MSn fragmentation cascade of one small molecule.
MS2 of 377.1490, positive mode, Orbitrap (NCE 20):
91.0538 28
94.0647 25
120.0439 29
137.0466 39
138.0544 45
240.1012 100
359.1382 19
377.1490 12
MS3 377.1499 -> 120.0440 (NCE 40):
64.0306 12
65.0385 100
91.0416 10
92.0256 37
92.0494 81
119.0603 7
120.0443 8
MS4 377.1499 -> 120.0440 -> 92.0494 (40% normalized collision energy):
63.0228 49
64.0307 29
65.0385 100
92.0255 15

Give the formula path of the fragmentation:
C22H21N2O4+ -(C15H15NO3)-> C7H6NO+ -(CO)-> C6H6N+
{"adduct": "[M+H]+", "formula": "C22H20N2O4", "smiles": "COc1cc(C=NNc2ccccc2C(=O)O)ccc1OCc1ccccc1"}
